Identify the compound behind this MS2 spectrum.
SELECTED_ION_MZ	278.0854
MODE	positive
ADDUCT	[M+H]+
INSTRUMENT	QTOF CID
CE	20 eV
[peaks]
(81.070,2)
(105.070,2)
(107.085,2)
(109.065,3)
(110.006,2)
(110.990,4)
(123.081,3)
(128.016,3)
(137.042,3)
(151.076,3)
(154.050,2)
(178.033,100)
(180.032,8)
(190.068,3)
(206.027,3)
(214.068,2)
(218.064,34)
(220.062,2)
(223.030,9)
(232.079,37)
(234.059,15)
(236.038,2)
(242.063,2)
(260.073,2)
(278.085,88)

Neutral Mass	277.0773
Precursor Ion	C14H16NO3S+
Formula	C14H15NO3S
Smiles	C=C(C)COC(=O)Cc1nc(-c2cccs2)oc1C
Name	2-methylprop-2-en-1-yl 2-[5-methyl-2-(thiophen-2-yl)-1,3-oxazol-4-yl]acetate
